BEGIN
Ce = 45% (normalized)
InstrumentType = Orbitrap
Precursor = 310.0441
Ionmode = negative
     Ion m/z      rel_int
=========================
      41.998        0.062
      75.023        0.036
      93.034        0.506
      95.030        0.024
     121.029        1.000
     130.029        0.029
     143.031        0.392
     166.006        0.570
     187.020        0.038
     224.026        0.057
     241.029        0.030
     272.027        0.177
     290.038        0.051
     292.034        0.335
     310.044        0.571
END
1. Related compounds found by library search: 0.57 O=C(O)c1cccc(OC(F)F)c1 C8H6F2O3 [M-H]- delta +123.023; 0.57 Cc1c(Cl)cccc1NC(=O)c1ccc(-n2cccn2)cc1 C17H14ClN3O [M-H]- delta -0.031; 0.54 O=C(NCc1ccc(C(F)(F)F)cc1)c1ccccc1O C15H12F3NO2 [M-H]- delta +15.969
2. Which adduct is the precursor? [M-H]-
3. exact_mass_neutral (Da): 311.0525
4. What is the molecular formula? C15H12ClF2NO2
5. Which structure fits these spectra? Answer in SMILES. Cc1ccc(Cl)cc1NC(=O)c1ccc(OC(F)F)cc1
6. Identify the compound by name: N-(5-chloro-2-methylphenyl)-4-(difluoromethoxy)benzamide
